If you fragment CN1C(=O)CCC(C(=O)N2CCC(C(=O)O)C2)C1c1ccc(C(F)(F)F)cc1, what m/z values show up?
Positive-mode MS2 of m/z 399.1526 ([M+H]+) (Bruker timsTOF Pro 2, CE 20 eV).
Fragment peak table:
S, above 30% of base peak | 188.069	399.153
M, 5-30% | 212.093	258.111	272.091	284.090
W, below 5% | 142.051	368.111
CCS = 191.8
